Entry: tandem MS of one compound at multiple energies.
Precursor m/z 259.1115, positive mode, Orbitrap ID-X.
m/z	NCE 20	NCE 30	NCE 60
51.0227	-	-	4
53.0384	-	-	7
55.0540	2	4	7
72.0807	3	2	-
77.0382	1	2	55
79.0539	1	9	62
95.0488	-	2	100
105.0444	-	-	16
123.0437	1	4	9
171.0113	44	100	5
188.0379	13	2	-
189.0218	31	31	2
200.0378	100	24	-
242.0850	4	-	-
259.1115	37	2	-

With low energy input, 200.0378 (C8H10NO3S+) is the prominent product ion; with high energy input, 95.0488 (C6H7O+) is.
{"adduct": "[M+H]+", "fragments": "200.0378 C8H10NO3S+, 188.0379 C7H10NO3S+, 171.0113 C7H7O3S+, 95.0488 C6H7O+, 79.0539 C6H7+, 77.0382 C6H5+", "formula": "C11H18N2O3S", "smiles": "COc1ccccc1S(=O)(=O)NCCC(C)N"}
